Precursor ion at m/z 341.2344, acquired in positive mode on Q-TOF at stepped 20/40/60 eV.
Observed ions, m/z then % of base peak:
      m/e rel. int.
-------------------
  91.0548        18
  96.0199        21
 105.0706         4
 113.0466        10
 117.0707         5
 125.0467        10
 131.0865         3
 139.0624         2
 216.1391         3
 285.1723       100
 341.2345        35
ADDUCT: [M+H]+
FORMULA: C20H28N4O
SMILES: CC1(C)CCN(C(=O)c2ncn(C(C)(C)C)n2)CC1c1ccccc1
